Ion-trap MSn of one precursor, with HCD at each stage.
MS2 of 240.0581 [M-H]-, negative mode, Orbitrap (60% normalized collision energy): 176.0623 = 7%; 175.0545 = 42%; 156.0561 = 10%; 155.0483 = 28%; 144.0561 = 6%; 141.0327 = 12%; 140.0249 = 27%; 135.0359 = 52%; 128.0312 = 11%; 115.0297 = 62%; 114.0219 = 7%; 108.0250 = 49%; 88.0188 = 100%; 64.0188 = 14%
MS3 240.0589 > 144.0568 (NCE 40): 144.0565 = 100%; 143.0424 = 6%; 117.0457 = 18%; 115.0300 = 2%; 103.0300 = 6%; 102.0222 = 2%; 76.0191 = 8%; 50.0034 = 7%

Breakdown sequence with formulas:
C10H8F2N3O2- -(C2H2F2O2)-> C8H6N3-
{"formula": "C10H9F2N3O2", "smiles": "Cc1nn(CC(=O)O)c2nc(C(F)F)ccc12"}
